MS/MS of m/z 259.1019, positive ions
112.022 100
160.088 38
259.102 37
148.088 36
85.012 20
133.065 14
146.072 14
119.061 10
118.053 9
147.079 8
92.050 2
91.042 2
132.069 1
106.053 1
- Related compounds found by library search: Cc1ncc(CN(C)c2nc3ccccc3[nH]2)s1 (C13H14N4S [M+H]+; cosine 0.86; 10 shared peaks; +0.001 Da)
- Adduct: [M+H]+
- Which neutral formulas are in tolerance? C13H14N4S (+2.7 ppm), C7H16F2N4O2S (-6.1 ppm), C8H20FN2O2PS (-8.1 ppm), C15H12F2N2 (-8.6 ppm), C10H20F2OS2 (+8.8 ppm); 23 CHNOPSFCl formulas within 10 ppm
- What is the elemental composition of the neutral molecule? C13H14N4S
- Note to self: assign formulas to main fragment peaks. 160.088 C9H10N3+, 148.088 C8H10N3+, 147.079 C8H9N3+, 146.072 C8H8N3+, 133.065 C7H7N3+, 119.061 C7H7N2+, 118.053 C7H6N2+, 112.022 C5H6NS+
- Inferred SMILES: Cc1ncsc1CN(C)c1nc2ccccc2[nH]1
- Which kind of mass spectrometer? Bruker timsTOF Pro 2
- Energy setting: 20/40/60 eV combined
- Collision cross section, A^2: 157.1
